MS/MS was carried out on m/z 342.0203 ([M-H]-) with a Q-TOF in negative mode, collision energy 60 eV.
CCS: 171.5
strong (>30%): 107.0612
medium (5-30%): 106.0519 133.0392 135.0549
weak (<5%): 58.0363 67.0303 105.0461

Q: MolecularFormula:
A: C14H12Cl2FN3O2
Q: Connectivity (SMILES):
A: O=C(NC1(c2ncc[nH]2)CCOC1)c1cc(F)c(Cl)cc1Cl
Q: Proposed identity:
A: 2,4-dichloro-5-fluoro-N-[3-(1H-imidazol-2-yl)oxolan-3-yl]benzamide
